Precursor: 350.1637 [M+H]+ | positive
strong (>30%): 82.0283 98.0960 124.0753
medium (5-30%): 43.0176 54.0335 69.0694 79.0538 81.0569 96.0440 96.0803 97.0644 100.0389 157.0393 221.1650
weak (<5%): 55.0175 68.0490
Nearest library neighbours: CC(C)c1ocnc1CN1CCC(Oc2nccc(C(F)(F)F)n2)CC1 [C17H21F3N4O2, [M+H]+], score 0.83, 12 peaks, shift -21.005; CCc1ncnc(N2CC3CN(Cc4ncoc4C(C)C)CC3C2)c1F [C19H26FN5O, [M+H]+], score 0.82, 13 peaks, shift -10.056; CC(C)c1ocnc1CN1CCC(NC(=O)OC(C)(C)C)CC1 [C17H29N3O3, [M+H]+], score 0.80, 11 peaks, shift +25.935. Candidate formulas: C18H24ClN3O2 (+2.1 ppm), C16H23N5O2S (-2.4 ppm), C16H20FN5O3 (+4.0 ppm), C12H26ClF2N3O4 (-4.5 ppm), C12H25F2NO8 (+4.6 ppm); 27 CHNOPSFCl formulas within 5 ppm. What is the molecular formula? C18H24ClN3O2. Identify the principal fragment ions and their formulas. 124.0753 C7H10NO+; 98.0960 C6H12N+; 82.0283 C4H4NO+. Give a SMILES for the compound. CC(C)c1ocnc1CN1CCC(COc2ccncc2Cl)CC1. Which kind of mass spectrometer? Orbitrap ID-X. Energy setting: 60% (normalized).
